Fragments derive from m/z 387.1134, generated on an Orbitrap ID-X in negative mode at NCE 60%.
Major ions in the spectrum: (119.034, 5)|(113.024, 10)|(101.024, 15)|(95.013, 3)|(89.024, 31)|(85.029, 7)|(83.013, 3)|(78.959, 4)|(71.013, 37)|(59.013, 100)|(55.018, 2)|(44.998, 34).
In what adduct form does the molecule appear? [M+HCOO]-
Anyone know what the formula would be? C12H22O11
What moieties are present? alcohol; glycoside
Top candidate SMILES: O(C1OC(CO)C(O)C(O)C1O)C1OC(CO)C(O)C(O)C1O
Which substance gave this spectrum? trehalose
Detected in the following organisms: Caenorhabditis elegans, Streptomyces coelicolor and 5 more
